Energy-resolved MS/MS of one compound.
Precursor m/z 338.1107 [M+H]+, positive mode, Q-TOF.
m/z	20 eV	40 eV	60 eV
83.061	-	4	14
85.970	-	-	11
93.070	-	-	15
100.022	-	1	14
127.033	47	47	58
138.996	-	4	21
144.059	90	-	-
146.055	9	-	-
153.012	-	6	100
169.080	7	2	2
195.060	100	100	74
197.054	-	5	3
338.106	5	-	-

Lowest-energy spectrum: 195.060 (C9H11N2OS+) on top. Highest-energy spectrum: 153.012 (C6H5N2OS+) on top.
1. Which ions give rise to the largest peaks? 195.060 C9H11N2OS+; 153.012 C6H5N2OS+; 144.059 C5H10N3S+; 138.996 C5H3N2OS+; 127.033 C5H7N2S+; 100.022 C4H6NS+
2. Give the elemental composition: C14H19N5OS2
3. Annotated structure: CNc1nc(CNC(=O)Nc2nc3c(s2)CC(C)CC3)cs1
